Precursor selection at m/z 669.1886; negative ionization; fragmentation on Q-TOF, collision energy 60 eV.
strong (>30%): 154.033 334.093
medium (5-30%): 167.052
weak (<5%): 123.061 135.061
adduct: [2M-H]-
neutral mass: 335.0991
formula: C17H18FNO3S
fragments: 167.052 C9H8FO2-
smiles: Cc1cc(C(=O)NCC(Cc2cccc(F)c2)C(=O)O)c(C)s1
